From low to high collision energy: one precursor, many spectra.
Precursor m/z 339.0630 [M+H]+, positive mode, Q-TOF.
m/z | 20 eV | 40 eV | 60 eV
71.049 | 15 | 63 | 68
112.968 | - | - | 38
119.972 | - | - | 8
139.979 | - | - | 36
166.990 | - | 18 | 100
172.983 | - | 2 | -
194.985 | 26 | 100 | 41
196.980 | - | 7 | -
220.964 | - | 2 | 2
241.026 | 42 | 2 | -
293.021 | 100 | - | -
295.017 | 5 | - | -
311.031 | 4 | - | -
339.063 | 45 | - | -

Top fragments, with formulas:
293.021 C10H8F3N2O3S+, 241.026 C7H8F3N2O2S+, 194.985 C5H2F3N2OS+, 71.049 C4H7O+
Formula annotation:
C12H13F3N2O4S
Structure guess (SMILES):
CCOC(=O)c1nc(NC(=O)C2CCCO2)sc1C(F)(F)F
Chemical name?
ethyl 2-(oxolane-2-amido)-5-(trifluoromethyl)-1,3-thiazole-4-carboxylate
